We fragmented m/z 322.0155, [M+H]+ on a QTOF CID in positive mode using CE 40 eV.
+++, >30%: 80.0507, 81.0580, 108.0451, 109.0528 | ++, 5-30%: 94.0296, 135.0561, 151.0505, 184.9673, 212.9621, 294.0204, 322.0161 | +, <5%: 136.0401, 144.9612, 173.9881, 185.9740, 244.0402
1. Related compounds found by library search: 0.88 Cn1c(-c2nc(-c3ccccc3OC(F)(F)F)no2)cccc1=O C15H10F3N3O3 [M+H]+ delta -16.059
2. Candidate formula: C14H9Cl2N3O2
3. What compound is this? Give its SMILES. Cn1c(-c2nc(-c3ccc(Cl)c(Cl)c3)no2)cccc1=O
4. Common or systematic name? 6-[3-(3,4-dichlorophenyl)-1,2,4-oxadiazol-5-yl]-1-methyl-1,2-dihydropyridin-2-one
